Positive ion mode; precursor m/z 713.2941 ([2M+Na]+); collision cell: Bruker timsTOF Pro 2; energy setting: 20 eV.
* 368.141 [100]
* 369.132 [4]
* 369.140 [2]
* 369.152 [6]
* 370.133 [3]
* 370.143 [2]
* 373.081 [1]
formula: C18H23N3O2S
